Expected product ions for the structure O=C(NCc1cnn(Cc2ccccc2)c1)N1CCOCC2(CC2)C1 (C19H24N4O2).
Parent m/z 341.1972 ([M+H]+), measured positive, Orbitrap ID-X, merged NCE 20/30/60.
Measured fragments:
65.038  4 C5H5+ | 67.054  2 C5H7+ | 91.054  100 C7H7+ | 128.107  18 C7H14NO+ | 159.091  34 C10H11N2+ | 171.091  13 C11H11N2+ | 172.076  2 | 174.066  16 C9H8N3O+
212.082  3 C12H10N3O+ | 341.196  10 C19H25N4O2+
